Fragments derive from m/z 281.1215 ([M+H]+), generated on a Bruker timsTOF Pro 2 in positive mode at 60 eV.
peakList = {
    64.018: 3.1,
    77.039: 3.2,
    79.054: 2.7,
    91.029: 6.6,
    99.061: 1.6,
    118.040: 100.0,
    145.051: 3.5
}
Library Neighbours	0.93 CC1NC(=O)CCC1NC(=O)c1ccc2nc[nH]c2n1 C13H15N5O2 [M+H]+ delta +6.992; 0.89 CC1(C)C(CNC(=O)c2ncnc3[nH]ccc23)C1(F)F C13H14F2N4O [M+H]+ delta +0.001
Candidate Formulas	C8H20N6OS2 (+0.8 ppm), C13H14F2N4O (+2.3 ppm), C15H20O3S (+3.2 ppm); 22 CHNOPSFCl formulas within 10 ppm
Formula	C13H14F2N4O
Fragments	145.051 C7H5N4+, 118.040 C6H4N3+, 77.039 C6H5+
Smiles	O=C(NC1CCC(F)(F)CC1)c1ccc2nc[nH]c2n1
